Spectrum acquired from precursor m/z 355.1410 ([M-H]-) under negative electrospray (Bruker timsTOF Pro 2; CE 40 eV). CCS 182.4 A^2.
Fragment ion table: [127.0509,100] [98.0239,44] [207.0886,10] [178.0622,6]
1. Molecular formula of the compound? C18H20N4O4
2. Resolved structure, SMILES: O=C(O)Cn1ccc(NC(=O)C2CC(=O)N(CCc3ccccc3)C2)n1
